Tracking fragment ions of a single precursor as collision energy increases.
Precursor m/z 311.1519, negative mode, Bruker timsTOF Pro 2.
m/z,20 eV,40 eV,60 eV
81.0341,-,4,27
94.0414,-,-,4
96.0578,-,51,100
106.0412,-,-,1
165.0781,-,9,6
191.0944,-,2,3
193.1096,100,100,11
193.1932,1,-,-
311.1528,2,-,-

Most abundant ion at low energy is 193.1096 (C9H13N4O-); at high energy it is 96.0578 (C4H6N3-).
- What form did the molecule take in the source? [M-H]-
- Top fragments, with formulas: 193.1096 C9H13N4O-; 96.0578 C4H6N3-; 81.0341 C5H5O-
- Proposed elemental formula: C17H20N4O2
- Can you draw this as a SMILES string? C1CC(C(=O)Nc2ccnn2C)N(C(=O)Cc2ccccc2)C1
- Structure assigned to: N-(1-methyl-1H-pyrazol-5-yl)-1-(2-phenylacetyl)pyrrolidine-2-carboxamide
